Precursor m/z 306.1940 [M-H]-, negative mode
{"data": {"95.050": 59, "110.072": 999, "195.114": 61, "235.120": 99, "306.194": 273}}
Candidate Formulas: C15H25N5O2 (+1.5 ppm), C15H33NOS2 (+3.0 ppm), C13H30N3O3P (-3.9 ppm); 9 CHNOPSFCl formulas within 10 ppm
Formula: C15H25N5O2
Name: 3-(1,3-dimethyl-1H-pyrazol-5-yl)-1-[(2S)-3-methyl-1-oxo-1-(pyrrolidin-1-yl)butan-2-yl]urea
Smiles: Cc1cc(NC(=O)NC(C(=O)N2CCCC2)C(C)C)n(C)n1
Instrument: Bruker timsTOF Pro 2
Collision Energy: 20 eV
Ccs: 182.0
